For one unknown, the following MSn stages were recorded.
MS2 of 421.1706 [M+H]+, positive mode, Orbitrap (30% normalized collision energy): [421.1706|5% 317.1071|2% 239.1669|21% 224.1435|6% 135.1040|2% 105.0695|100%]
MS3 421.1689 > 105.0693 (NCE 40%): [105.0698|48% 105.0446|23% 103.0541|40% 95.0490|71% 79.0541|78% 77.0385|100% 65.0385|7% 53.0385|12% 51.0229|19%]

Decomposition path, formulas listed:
C23H25N4O2S+ -(C15H16N4O2S)-> C8H9+
Q: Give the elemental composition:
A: C23H24N4O2S
Q: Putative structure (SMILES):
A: Cc1ccccc1CN(c1ccc(C(C)C)cc1)S(=O)(=O)c1cccn2cnnc12
